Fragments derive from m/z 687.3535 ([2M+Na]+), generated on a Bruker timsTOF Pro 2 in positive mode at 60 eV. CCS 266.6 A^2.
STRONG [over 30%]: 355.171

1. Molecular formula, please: C15H23F3N4O
2. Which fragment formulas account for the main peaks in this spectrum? 355.171 C15H23F3N4NaO+
